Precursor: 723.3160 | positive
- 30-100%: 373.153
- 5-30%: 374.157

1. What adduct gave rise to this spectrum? [2M+Na]+
2. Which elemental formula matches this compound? C21H22N2O3
3. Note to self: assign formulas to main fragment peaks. 373.153 C21H22N2NaO3+
4. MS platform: Bruker timsTOF Pro 2
5. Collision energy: 20 eV
6. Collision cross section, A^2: 267.0
